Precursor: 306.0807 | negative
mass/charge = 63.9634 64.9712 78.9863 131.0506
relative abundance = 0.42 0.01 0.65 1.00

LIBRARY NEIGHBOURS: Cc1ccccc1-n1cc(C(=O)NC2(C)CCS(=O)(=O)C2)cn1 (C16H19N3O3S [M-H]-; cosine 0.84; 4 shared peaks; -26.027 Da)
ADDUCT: [M-H]-
NEUTRAL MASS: 307.0878
FORMULA: C15H17NO4S
FRAGMENTS: 131.0506 C9H7O-; 78.9863 CH3O2S-; 63.9634 O2S-
GROUPS: amide, sulfone, benzene ring, furan
SMILES: Cc1cccc2cc(C(=O)NC3(C)CCS(=O)(=O)C3)oc12
INSTRUMENT: Bruker timsTOF Pro 2
COLLISION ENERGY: 40 eV
CCS: 174.9
